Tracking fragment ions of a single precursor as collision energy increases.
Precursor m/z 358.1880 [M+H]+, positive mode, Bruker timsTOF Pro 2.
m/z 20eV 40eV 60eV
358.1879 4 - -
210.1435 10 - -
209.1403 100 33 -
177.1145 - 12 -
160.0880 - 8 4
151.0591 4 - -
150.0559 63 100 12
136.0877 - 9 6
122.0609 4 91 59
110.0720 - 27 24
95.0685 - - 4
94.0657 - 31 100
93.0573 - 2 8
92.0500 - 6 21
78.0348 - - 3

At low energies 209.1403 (C10H17N4O+) dominates the spectrum; 94.0657 (C6H8N+) does so at high energies.
Fragments	209.1403 C10H17N4O+, 177.1145 C9H13N4+, 150.0559 C8H8NO2+, 122.0609 C7H8NO+, 110.0720 C5H8N3+, 94.0657 C6H8N+, 92.0500 C6H6N+
Formula	C18H23N5O3
Smiles	COC1CC(c2nc(C3CC3)n[nH]2)N(C(=O)Cn2ccc(C)cc2=O)C1
